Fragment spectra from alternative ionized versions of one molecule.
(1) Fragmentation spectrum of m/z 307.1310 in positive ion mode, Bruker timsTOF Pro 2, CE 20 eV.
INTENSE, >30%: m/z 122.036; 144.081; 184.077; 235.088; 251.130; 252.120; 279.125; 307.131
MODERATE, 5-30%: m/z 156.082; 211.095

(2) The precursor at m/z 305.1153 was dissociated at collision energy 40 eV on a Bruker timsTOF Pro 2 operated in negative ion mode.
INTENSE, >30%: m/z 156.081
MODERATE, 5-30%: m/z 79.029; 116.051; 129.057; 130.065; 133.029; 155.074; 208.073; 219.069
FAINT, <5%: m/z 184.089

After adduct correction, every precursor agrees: 306.1237 from 307.1310 as [M+H]+, 306.1226 from 305.1153 as [M-H]-.
Neutral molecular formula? C16H14N6O. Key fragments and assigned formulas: from the [M+H]+ precursor, 122.036 C5H4N3O+. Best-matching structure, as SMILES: c1ncc(NC(=O)c2nnn(-c3ccccc3)c2C2CC2)cn1.
